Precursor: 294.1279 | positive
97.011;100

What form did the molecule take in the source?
[M+H]+
Which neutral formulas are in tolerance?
C14H19N3O2S (+2.8 ppm), C12H24NO3PS (-2.8 ppm), C16H17F2NO2 (-7.2 ppm), C16H20ClNO2 (+8.1 ppm), C15H20NO3P (+8.7 ppm); 27 CHNOPSFCl formulas within 10 ppm
Which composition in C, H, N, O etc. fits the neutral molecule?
C14H19N3O2S
Interpreted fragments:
97.011 C5H5S+
Index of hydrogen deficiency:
7
Substance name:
[(3-methyl-1,2,4-oxadiazol-5-yl)(oxan-4-yl)methyl][(thiophen-3-yl)methyl]amine
Proposed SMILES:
Cc1noc(C(NCc2ccsc2)C2CCOCC2)n1
Instrument:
Bruker timsTOF Pro 2
Energy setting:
60 eV
Collision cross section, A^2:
165.0
